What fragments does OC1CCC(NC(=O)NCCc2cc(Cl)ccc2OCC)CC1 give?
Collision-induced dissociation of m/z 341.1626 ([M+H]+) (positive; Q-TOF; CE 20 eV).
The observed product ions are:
<peaks>
341.1628 15 <C17H26ClN2O3+>
208.0068 10
200.0847 100 <C10H15ClNO+>
183.0579 76 <C10H12ClO+>
155.0268 16 <C8H8ClO+>
116.1077 5 <C6H14NO+>
</peaks>
CCS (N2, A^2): 182.7
